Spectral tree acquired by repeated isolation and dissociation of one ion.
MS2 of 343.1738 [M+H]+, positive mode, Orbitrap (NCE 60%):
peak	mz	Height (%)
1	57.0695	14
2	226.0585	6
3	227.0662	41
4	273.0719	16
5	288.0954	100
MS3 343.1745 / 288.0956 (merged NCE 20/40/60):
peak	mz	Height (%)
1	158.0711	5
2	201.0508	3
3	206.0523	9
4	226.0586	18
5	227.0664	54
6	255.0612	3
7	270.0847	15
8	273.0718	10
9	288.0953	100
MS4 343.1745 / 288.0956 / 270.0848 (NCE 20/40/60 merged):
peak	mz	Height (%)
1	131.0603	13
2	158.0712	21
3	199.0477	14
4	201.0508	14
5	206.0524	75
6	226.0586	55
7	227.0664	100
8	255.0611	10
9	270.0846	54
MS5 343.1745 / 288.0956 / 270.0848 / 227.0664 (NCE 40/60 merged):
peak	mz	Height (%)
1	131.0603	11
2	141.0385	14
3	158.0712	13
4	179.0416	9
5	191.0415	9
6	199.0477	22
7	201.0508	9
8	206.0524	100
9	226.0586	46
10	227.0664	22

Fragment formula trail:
C16H22F3N4O+, minus CH10FN gives C15H12F2N3O+, minus H2O gives C15H10F2N3+, minus HN3 gives C15H9F2+
formula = C16H21F3N4O
name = 5-tert-butyl-N-(2-methylpropyl)-7-(trifluoromethyl)pyrazolo[1,5-a]pyrimidine-2-carboxamide
smiles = CC(C)CNC(=O)c1cc2nc(C(C)(C)C)cc(C(F)(F)F)n2n1
